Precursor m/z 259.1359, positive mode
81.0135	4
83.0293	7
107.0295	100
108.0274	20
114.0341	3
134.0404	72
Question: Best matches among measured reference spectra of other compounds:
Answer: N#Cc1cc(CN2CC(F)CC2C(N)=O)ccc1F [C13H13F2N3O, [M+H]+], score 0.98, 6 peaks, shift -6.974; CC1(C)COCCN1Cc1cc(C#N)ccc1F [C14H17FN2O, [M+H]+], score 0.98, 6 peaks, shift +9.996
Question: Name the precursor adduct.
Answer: [M+H]+
Question: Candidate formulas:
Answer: C14H15FN4 (+2.1 ppm), C10H20F2O5 (+2.9 ppm), C8H17F3N4O2 (-6.7 ppm), C13H19FO4 (+7.3 ppm), C9H18N6OS (+9.1 ppm); 12 CHNOPSFCl formulas within 10 ppm
Question: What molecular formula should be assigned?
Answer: C14H15FN4
Question: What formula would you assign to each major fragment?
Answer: 134.0404 C8H5FN+; 107.0295 C7H4F+
Question: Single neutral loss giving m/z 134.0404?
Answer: C6H11N3
Question: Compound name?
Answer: 3-fluoro-4-({[1-(1H-pyrazol-1-yl)propan-2-yl]amino}methyl)benzonitrile
Question: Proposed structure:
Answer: CC(Cn1cccn1)NCc1ccc(C#N)cc1F
Question: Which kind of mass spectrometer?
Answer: Bruker timsTOF Pro 2
Question: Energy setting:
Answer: 60 eV
Question: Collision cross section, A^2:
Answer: 160.9
